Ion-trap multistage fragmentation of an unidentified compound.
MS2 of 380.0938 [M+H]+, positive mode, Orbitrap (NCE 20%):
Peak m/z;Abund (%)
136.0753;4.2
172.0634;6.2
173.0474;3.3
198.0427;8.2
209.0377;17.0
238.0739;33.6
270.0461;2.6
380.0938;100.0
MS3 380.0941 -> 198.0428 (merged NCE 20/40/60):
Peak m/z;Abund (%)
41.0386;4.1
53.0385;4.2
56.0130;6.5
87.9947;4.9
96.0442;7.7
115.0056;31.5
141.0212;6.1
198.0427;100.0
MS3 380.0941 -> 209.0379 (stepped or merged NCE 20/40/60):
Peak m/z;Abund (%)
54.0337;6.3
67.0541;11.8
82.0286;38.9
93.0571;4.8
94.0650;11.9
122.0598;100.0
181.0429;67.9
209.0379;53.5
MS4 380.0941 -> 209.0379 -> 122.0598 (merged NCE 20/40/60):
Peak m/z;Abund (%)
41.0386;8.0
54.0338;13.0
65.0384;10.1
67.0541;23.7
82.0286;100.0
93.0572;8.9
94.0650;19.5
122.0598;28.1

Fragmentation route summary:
C16H19ClN5O2S+ -(C8H10N2OS)-> C8H9ClN3O+
C16H19ClN5O2S+ -(C7H10ClN3)-> C9H9N2O2S+ -(C2HNOS)-> C7H8NO+
formula	C16H18ClN5O2S
smiles	Cc1cnc2n(c1=O)C(CC(=O)N1CC(Cn3cc(Cl)cn3)C1)CS2
